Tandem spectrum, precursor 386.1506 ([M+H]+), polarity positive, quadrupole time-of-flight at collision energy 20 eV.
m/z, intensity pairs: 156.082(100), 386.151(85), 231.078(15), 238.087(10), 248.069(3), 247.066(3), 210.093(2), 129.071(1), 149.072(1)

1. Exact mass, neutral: 385.1426
2. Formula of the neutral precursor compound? C23H19N3O3
3. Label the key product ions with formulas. 238.087 C15H12NO2+; 231.078 C12H11N2O3+; 156.082 C11H10N+
4. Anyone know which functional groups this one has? amide; lactam; benzene ring
5. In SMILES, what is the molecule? O=C1CN(C(=O)C2CC(=O)N(c3cccc4ccccc34)C2)c2ccccc2N1
